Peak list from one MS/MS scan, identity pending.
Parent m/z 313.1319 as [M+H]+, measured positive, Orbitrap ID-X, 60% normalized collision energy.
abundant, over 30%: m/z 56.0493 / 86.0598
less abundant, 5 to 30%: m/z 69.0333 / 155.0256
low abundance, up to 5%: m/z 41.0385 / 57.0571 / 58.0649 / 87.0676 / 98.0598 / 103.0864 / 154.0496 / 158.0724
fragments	155.0256 C8H8ClO+; 86.0598 C4H8NO+; 69.0333 C4H5O+; 56.0493 C3H6N+
formula	C15H21ClN2O3
rdbe	6
smiles	Cc1cc(Cl)ccc1OCCCC(=O)NN1CCOCC1
